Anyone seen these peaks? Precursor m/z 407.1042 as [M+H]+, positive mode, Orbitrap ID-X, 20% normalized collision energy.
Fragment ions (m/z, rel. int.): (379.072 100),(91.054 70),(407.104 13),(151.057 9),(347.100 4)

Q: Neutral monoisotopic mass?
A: 406.0963
Q: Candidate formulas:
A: C11H20F2N4O8S (-0.2 ppm), C20H17F3N2O2S (+1.6 ppm), C9H21Cl2FN10OS (-3.0 ppm), C15H18ClF3N6S (+3.7 ppm); 107 CHNOPSFCl formulas within 5 ppm
Q: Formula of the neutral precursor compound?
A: C20H17F3N2O2S
Q: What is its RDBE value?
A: 12
Q: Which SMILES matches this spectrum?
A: c1ccc(OCc2ccccc2)cc1-c1cc(C(F)(F)F)nc([S+]([O-])CC)n1
Q: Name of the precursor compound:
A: BETP
